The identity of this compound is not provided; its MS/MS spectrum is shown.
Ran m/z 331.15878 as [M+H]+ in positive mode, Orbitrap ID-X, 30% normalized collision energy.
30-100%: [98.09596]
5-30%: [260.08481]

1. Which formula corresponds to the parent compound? C17H22N4OS
2. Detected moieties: tertiary amine, thioether, benzene ring, pyrrolidine
3. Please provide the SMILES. Cc1ccccc1Cc1n[nH]c(SCCN2CCCC2)nc1=O
